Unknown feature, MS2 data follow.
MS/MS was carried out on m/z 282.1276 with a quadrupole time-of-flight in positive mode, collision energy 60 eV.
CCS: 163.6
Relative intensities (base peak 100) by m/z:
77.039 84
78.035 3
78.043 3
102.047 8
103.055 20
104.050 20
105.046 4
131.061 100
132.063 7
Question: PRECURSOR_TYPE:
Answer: [M+H]+
Question: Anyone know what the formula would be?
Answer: C13H19N3O2S
Question: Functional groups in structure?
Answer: sulfone; tertiary amine; benzene ring; pyrazole
Question: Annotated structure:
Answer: CCN(CCS(C)(=O)=O)Cc1ccc2cn[nH]c2c1
Question: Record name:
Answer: ethyl[(1H-indazol-6-yl)methyl](2-methanesulfonylethyl)amine
